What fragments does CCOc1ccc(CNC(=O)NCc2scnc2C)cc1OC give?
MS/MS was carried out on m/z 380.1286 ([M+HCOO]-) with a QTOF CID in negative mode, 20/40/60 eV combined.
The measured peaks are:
98.0064  11 [C4H4NS-] / 127.0335  11 [C5H7N2S-] / 178.0860  3 [C10H12NO2-] / 206.0835  4 [C11H12NO3-] / 235.1073  13 [C12H15N2O3-] / 334.1222  100 [C16H20N3O3S-]
CCS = 205.8
